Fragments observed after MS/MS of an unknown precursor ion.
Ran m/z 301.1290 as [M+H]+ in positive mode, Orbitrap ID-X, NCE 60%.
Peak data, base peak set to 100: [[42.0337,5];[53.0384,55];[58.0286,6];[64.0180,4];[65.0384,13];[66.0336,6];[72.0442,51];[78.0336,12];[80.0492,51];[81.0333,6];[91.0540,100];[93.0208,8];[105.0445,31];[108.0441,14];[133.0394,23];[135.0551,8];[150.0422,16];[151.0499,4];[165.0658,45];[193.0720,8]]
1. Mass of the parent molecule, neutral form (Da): 300.1222
2. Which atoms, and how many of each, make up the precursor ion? C15H17N4O3+
3. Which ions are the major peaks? 193.0720 C8H9N4O2+, 91.0540 C7H7+
4. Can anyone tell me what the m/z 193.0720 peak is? C8H9N4O2+
5. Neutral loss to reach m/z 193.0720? C7H8O
6. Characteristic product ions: 91.0540 = benzyl/tropylium
7. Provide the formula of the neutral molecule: C15H16N4O3
8. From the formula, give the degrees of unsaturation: 10
9. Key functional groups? methoxy; benzene ring; pyrazole; pyrimidine
10. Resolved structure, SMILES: COc1nc(OC)c2c(COCc3ccccc3)[nH]nc2n1
